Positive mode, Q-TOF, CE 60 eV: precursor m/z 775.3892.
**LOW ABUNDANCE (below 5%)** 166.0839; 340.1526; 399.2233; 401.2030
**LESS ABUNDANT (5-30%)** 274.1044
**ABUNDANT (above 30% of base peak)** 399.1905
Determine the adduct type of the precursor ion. [2M+Na]+
Formula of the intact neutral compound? C20H28N2O5
Molecular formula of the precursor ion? C40H56N4NaO10+
Exercise: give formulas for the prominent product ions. 340.1526 C18H23NNaO4+
SMILES: CCOc1ccccc1C(CC(=O)N1CCCC(C(=O)O)C1C)NC(C)=O
